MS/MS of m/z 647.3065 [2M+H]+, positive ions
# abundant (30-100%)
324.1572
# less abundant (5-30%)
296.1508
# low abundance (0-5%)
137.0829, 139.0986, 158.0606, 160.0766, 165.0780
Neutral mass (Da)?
323.1495
Molecular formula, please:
C16H17N7O
Formula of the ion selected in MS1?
C32H35N14O2+
Identify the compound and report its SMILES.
Cc1ccc(-n2cc(C(=O)N3CCn4c(C)nnc4C3)nn2)cc1
Instrument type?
Bruker timsTOF Pro 2
Collision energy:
40 eV
Collision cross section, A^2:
243.2
